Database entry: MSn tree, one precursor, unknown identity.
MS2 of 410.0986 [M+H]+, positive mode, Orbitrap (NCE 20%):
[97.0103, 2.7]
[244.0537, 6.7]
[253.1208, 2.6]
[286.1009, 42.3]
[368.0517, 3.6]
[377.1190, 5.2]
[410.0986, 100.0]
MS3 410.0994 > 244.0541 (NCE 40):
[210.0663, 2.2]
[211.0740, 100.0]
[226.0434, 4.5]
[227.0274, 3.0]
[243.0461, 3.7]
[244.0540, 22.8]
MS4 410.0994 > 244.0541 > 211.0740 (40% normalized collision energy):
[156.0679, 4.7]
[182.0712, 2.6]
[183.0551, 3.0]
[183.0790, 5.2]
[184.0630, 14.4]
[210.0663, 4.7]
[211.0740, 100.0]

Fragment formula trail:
C21H20N3O2S2+ -(C9H10OS)-> C12H10N3OS+ -(HS)-> C12H9N3O+
{"formula": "C21H19N3O2S2", "smiles": "CC(C)N1C(=O)c2cccnc2Sc2cc(NC(=O)Cc3ccsc3)ccc21"}
